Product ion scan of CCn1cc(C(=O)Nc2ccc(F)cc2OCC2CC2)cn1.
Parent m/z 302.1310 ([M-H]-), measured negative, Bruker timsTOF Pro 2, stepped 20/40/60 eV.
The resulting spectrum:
95.0611/0.06 [C5H7N2-] 95.0639/0.03 125.0285/0.15 [C6H4FNO-] 152.0155/1.00 [C7H3FNO2-] 174.0253/0.02 203.0629/0.08 [C11H8FN2O-] 217.0269/0.02 218.0379/0.06 [C10H5FN3O2-] 230.0719/0.05 230.0763/0.03 246.0683/0.35 [C12H9FN3O2-] 247.0760/0.65 [C12H10FN3O2-] 302.1308/0.53 [C16H17FN3O2-]
CCS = 174.2
